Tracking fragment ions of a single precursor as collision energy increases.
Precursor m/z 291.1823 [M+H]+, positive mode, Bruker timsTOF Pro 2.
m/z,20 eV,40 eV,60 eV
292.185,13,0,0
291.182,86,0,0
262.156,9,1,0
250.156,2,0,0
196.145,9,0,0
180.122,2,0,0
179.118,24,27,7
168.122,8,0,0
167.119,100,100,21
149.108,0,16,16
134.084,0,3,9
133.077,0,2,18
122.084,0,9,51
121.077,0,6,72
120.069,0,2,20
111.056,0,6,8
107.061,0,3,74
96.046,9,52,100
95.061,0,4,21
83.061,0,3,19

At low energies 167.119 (C9H15N2O+) dominates the spectrum; 96.046 (C5H6NO+) does so at high energies.
Identify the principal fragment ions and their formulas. 179.118 C10H15N2O+, 167.119 C9H15N2O+, 149.108 C9H13N2+, 133.077 C8H9N2+, 122.084 C7H10N2+, 121.077 C7H9N2+, 120.069 C7H8N2+, 107.061 C6H7N2+. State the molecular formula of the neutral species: C15H22N4O2. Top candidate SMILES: Cc1ncc(CNCC2CCCOC2c2nccn2C)o1. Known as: [(2-methyl-1,3-oxazol-5-yl)methyl]({[(2R,3S)-2-(1-methyl-1H-imidazol-2-yl)oxan-3-yl]methyl})amine.
